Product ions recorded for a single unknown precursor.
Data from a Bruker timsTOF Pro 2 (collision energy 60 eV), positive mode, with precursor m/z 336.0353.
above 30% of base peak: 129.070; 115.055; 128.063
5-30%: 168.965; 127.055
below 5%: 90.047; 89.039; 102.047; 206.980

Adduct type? [M+H]+
Formula, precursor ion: C14H15BrN3O2+
MS2 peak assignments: 129.070 C10H9+; 128.063 C10H8+; 115.055 C9H7+
Peak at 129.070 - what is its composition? C10H9+
Neutral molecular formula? C14H14BrN3O2
Annotated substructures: amide, benzene ring, aryl bromide
Deduced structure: Cc1nc(C(=O)N2CC(Cc3ccc(Br)cc3)C2)no1
